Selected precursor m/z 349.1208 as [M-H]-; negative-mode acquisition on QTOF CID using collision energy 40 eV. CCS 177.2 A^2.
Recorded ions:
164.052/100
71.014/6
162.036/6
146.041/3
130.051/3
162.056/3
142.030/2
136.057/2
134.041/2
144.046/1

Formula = C17H19FN2O5
Smiles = O=C(O)C1COCCN1C(=O)CCN1C(=O)CCc2cc(F)ccc21
